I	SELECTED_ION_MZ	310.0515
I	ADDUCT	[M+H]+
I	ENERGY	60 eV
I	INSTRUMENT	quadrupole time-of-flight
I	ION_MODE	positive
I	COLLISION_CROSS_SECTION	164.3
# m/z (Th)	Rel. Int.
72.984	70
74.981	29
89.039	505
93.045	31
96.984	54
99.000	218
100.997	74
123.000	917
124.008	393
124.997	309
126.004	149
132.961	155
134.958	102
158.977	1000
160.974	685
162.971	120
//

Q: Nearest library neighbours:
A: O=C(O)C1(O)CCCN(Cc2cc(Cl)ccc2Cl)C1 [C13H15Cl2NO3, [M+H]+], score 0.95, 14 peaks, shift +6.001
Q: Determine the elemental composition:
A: C14H13Cl2N3O
Q: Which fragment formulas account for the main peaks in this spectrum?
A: 158.977 C7H5Cl2+, 124.008 C7H5Cl+, 123.000 C7H4Cl+, 93.045 C5H5N2+, 89.039 C7H5+
Q: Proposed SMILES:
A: Cc1cnc(C(=O)N(C)Cc2cccc(Cl)c2Cl)cn1
Q: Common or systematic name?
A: N-[(2,3-dichlorophenyl)methyl]-N,5-dimethylpyrazine-2-carboxamide
